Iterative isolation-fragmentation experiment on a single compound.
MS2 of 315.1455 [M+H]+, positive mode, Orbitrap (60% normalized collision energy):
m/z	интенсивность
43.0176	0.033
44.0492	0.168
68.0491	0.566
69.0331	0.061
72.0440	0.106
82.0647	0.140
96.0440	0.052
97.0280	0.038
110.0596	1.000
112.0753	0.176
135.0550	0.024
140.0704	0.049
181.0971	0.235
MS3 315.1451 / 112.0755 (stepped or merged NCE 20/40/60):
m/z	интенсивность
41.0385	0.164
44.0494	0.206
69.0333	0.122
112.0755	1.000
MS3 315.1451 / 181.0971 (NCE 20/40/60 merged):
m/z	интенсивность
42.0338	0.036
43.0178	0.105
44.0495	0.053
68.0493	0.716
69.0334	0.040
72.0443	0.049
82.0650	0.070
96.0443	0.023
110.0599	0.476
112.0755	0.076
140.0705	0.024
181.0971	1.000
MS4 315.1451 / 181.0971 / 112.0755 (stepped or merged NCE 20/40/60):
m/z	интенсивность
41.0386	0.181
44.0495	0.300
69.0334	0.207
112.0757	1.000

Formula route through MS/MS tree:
C16H19N4O3+, minus C10H9N3O2 gives C6H10NO+
C16H19N4O3+, minus C7H6N2O gives C9H13N2O2+, minus C3H3NO gives C6H10NO+
- Anyone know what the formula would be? C16H18N4O3
- Compound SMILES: Cc1noc(C)c1CC(=O)NCCn1cc(-c2ccoc2)cn1
